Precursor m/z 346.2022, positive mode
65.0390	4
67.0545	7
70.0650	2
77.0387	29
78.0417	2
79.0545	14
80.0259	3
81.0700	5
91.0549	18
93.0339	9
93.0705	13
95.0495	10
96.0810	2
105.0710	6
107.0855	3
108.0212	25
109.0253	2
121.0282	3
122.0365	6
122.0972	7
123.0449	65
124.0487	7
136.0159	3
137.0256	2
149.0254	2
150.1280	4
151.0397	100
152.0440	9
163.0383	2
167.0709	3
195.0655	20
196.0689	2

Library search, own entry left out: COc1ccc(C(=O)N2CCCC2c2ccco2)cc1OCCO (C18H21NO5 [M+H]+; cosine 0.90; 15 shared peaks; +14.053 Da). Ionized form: [M+H]+. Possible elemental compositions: C20H27NO4 (+2.7 ppm), C10H25F2N7O4 (+3.8 ppm), C14H29F2NO6 (-4.0 ppm), C13H24FN7O3 (+7.1 ppm), C15H25F2N5O2 (-7.8 ppm); 28 CHNOPSFCl formulas within 10 ppm. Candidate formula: C20H27NO4. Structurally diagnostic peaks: 77.0387 = phenyl. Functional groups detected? amide, alcohol, methoxy, benzene ring, piperidine. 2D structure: COc1ccc(C(=O)N2CCCC3(CC=CCC3)C2)cc1OCCO. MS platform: Bruker timsTOF Pro 2. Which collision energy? 60 eV. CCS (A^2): 182.6.
